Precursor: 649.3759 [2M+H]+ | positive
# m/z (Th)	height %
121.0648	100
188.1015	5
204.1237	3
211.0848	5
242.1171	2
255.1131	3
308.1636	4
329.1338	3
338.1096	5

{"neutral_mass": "324.1838", "formula": "C20H24N2O2", "fragments": "308.1636 C20H22NO2+; 121.0648 C8H9O+", "rdbe": "10", "smiles": "COc1ccc(CNC(C)c2cccc(N3CCCC3=O)c2)cc1", "instrument": "Bruker timsTOF Pro 2", "collision_energy": "60 eV", "ccs": "249.3"}
